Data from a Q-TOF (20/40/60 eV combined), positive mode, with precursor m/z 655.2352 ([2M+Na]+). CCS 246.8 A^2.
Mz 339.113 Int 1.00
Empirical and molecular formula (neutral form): C17H17FN2O3.
